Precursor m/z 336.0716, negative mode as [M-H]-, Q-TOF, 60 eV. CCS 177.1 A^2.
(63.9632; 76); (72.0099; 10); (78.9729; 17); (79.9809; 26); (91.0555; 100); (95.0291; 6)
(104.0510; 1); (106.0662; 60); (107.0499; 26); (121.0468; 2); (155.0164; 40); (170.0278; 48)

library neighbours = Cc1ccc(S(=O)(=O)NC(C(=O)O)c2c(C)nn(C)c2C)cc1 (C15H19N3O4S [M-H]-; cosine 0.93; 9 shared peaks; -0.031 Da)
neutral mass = 337.0784
formula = C16H16FNO4S
fragments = 170.0278 C7H8NO2S-, 155.0164 C7H7O2S-, 95.0291 C6H4F-, 91.0555 C7H7-, 79.9809 H2NO2S-, 78.9729 HNO2S-, 72.0099 C2H2NO2-, 63.9632 O2S-
groups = carboxylic acid, sulfonamide, benzene ring, aryl fluoride
smiles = Cc1ccc(S(=O)(=O)NC(Cc2ccc(F)cc2)C(=O)O)cc1
